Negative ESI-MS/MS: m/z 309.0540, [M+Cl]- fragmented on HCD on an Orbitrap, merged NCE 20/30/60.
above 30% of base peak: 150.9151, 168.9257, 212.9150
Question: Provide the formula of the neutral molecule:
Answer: C15H14O5
Question: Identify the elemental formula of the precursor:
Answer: C15H14ClO5-
